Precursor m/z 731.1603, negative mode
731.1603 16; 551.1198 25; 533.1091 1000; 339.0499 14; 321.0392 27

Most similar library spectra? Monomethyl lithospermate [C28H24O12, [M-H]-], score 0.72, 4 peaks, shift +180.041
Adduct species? [M-H]-
Based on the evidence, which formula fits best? C37H32O16
What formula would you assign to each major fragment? 533.1091 C28H21O11-
Any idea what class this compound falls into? Phenylpropanoids and polyketides / 2-arylbenzofuran flavonoids
Assigned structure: COC(=O)C(Cc1ccc(O)c(O)c1)OC(=O)C1c2c(C=CC(=O)OC(Cc3ccc(O)c(O)c3)C(=O)O)ccc(O)c2OC1c1ccc(O)c(O)c1
Annotated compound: 9''-Methyl salvianolate B
Which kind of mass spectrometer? Orbitrap ID-X
Energy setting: 15% (normalized)
